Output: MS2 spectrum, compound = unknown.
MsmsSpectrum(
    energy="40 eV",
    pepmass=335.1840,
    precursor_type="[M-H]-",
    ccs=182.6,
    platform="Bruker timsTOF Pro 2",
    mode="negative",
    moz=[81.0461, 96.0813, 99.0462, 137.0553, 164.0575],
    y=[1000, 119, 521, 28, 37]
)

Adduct [M-H]- -> M = 335.1840 + 1.0073 = 336.1913 Da
Formula: C15H24N6O3, +0.9 ppm, RDBE 7 (one of 27 candidates at 10 ppm).
Explained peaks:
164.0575 C6H6N5O-, loss of C9H17NO2
99.0462 C5H7O2-, loss of C10H16N6O
96.0813 C6H10N-, loss of C9H13N5O3
81.0461 C4H5N2-, loss of C11H18N4O3
Parts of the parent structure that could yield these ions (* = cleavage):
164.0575 *C(=O)NCc1nnnn1C1CC1
99.0462 *OC1(*)CCCOC1
Annotation: CC1CN(C(=O)NCc2nnnn2C2CC2)CC2(CCCOC2)O1, C15H24N6O3
